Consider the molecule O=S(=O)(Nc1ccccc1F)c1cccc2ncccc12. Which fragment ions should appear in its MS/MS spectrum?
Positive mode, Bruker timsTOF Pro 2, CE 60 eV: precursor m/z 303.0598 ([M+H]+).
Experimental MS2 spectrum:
|| Ion m/z || norm. int. || Annotation ||
|| 78.047 || 0.03 || C6H6+ ||
|| 101.039 || 0.02 ||  ||
|| 102.047 || 0.22 ||  ||
|| 103.042 || 0.04 ||  ||
|| 111.048 || 0.07 ||  ||
|| 128.050 || 0.17 ||  ||
|| 129.058 || 1.00 || C9H7N+ ||
